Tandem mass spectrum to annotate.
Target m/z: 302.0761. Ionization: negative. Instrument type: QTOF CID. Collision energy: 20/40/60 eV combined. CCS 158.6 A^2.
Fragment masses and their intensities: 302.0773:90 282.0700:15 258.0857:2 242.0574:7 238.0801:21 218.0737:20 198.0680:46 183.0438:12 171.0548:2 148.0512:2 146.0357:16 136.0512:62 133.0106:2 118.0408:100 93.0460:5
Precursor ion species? [M-H]-. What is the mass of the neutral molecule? 303.0831. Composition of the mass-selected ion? C12H11F3N3O3-. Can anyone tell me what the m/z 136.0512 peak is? C6H6N3O-. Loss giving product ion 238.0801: CHFO2. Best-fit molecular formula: C12H12F3N3O3. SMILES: c1(C(=O)N2CC(C(=O)O)C(C(F)(F)F)C2)cnccc1N.
